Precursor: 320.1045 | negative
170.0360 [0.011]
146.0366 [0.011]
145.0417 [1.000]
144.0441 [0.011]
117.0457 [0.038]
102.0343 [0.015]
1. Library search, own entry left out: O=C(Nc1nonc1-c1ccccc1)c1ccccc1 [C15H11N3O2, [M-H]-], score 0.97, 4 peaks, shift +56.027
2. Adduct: [M-H]-
3. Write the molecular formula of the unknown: C18H15N3O3
4. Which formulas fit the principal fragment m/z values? 145.0417 C8H5N2O-, 117.0457 C7H5N2-
5. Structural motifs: amide; alcohol; benzene ring; pyrimidine
6. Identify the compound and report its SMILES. O=C(NC1c2ccccc2CC1O)c1nc2ccccc2c(=O)[nH]1
7. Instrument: Bruker timsTOF Pro 2
8. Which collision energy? 60 eV
9. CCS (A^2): 180.6
